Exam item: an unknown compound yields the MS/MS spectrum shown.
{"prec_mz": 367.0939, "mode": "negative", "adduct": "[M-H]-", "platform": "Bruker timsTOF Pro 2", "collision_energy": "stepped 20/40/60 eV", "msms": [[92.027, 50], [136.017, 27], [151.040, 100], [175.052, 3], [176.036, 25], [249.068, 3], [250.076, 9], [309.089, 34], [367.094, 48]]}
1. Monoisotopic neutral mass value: 368.1008
2. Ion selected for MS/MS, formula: C19H15N2O6-
3. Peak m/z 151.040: C8H7O3-
4. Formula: C19H16N2O6
5. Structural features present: ester, amide, imide, methoxy, benzene ring
6. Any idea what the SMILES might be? COC(=O)c1ccc(OCC(=O)Nc2ccc3c(c2)C(=O)N(C)C3=O)cc1
